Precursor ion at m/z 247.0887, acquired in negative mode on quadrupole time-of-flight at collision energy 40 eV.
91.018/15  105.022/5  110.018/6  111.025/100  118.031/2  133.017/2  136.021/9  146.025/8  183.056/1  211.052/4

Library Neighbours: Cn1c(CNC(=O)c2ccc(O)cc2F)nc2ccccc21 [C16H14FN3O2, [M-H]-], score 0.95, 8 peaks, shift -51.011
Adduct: [M-H]-
Neutral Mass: 248.0961
Formula: C13H13FN2O2
Fragments: 146.025 C8H4NO2-; 136.021 C7H3FNO-; 111.025 C6H4FO-; 110.018 C6H3FO-; 91.018 C6H3O-
Smiles: Cn1ccc(CNC(=O)c2ccc(O)cc2F)c1
